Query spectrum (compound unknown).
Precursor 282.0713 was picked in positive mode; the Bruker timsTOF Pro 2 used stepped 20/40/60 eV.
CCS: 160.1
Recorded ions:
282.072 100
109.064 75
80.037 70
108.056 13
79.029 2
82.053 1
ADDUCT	[M+H]+
NEUTRAL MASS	281.0634
PRECURSOR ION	C12H13FN3O2S+
FRAGMENTS	108.056 C5H6N3+, 80.037 C4H4N2+
FORMULA	C12H12FN3O2S
RDBE	8
GROUPS	aniline nitrogen; sulfonamide; benzene ring; aryl fluoride
SMILES	Cc1cc(F)ccc1S(=O)(=O)N(C)c1cnccn1
